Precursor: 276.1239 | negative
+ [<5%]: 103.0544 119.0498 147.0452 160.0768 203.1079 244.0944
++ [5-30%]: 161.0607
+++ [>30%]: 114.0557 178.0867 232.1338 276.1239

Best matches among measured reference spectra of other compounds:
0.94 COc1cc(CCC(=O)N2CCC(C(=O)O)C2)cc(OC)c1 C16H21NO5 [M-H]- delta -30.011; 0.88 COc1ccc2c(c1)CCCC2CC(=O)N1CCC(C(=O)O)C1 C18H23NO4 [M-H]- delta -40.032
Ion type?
[M-H]-
Formulas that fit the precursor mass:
C15H19NO4 (-0.8 ppm), C8H16F5N5 (-5.1 ppm), C16H15N5 (-5.7 ppm); 16 CHNOPSFCl formulas within 10 ppm
Molecular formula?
C15H19NO4
Structural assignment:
COc1cccc(CCC(=O)N2CCC(C(=O)O)C2)c1
Instrument:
Bruker timsTOF Pro 2
Which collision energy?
20/40/60 eV combined
CCS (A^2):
188.4
